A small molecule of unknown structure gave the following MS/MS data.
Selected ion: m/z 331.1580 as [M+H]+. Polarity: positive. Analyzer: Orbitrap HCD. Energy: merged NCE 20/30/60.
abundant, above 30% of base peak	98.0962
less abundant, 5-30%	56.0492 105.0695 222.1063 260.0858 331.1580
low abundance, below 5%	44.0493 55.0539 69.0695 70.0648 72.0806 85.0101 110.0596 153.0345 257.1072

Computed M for [M+H]+: 331.1580 - 1.0073 = 330.1507
Even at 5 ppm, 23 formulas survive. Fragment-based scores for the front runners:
C14H20F2N4O3 +1.1 ppm, 90%
C17H22N4OS -2.1 ppm, 99%
C11H21F3N4O4 -2.3 ppm, 90%
C9H24ClFN8S -3.0 ppm, 93%
C12H25F2N2O4P -3.9 ppm, 90%
Best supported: C17H22N4OS, mass error -2.1 ppm, RDBE 9.
Observed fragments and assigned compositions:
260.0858 C13H14N3OS+, loss of pyrrolidine (C4H9N)
105.0695 C8H9+, loss of C9H14N4OS
98.0962 C6H12N+, loss of C11H11N3OS
56.0492 C3H6N+, loss of C14H17N3OS
55.0539 C4H7+, loss of C13H16N4OS
Portions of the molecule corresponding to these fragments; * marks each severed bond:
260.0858 *CCSc1nc(=O)c(Cc2ccccc2C)n[nH]1
105.0695 *Cc1ccccc1C
98.0962 *CCN1CCCC1
55.0539 *CCCC*
Output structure C(CN1CCCC1)Sc1nc(=O)c(Cc2ccccc2C)n[nH]1, formula C17H22N4OS.
Similar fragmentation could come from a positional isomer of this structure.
